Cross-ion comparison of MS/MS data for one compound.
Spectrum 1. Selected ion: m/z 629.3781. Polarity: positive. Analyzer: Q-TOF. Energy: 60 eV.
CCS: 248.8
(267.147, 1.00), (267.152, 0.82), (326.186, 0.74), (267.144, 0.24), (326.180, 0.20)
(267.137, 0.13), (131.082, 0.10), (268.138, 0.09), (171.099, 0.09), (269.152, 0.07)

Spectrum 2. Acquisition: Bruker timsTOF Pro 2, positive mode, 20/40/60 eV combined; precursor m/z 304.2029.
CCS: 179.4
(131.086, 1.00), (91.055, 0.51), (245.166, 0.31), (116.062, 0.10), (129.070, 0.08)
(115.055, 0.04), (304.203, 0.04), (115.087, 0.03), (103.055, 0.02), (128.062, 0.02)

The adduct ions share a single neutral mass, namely 303.1944 from 629.3781 as [2M+Na]+, 303.1956 from 304.2029 as [M+H]+.
- Which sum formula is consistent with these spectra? C17H25N3O2
- Product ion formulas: from the [M+H]+ precursor, 245.166 C15H21N2O+, 131.086 C10H11+, 129.070 C10H9+, 116.062 C9H8+, 91.055 C7H7+
- Resolved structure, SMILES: c1ccccc1C(NC(=O)CNC(C)(C)CC(N)=O)C1CC1
